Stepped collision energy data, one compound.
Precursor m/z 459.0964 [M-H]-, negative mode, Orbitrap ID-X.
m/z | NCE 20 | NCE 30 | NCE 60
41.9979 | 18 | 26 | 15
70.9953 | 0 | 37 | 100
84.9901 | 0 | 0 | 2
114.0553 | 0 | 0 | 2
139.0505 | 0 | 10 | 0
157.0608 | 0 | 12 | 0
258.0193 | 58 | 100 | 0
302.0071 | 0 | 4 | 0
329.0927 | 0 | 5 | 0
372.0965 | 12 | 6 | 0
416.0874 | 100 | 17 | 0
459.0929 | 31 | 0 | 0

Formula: C18H19F3N4O5S
Smiles: Cc1nc(-c2ccc(OC(F)(F)F)cc2)sc1C(=O)NC(CCCNC(N)=O)C(=O)O
